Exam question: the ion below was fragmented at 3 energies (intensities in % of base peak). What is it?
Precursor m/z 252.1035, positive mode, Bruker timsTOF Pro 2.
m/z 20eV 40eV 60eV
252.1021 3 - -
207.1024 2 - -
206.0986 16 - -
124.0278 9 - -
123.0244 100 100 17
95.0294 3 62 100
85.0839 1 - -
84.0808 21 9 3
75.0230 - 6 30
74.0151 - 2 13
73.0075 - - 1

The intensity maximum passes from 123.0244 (C7H4FO+) at low energy to 95.0294 (C6H4F+) at high energy.
adduct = [M+H]+
fragments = 206.0986 C12H13FNO+; 123.0244 C7H4FO+; 95.0294 C6H4F+; 84.0808 C5H10N+; 75.0230 C6H3+; 74.0151 C6H2+
formula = C13H14FNO3
smiles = O=C(O)C1CCCCN1C(=O)c1ccc(F)cc1
